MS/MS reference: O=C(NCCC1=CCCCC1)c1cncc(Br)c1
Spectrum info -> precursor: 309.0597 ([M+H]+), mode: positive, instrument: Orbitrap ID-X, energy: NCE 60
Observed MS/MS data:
       m/z  Abundance
=====================
   67.0541         16
   79.0415         13
  134.0473         23
  156.9521         29
  157.9599         41
  183.9392         17
  184.9709         17
  185.9549         45
  200.9658         20
  212.9658        100
